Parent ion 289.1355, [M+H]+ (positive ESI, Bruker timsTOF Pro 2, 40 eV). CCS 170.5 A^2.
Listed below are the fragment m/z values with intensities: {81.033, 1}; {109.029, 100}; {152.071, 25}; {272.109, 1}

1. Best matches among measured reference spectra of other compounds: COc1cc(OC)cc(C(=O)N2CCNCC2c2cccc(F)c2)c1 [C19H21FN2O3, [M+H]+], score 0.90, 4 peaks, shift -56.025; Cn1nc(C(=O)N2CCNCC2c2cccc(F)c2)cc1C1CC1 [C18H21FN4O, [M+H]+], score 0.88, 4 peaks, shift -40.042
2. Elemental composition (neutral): C16H17FN2O2
3. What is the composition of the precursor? C16H18FN2O2+
4. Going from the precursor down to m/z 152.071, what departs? C8H8FN
5. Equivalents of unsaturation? 9
6. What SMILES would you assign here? Cc1ccoc1C(=O)N1CCNC(c2cccc(F)c2)C1
7. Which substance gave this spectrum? 3-(3-fluorophenyl)-1-(3-methylfuran-2-carbonyl)piperazine
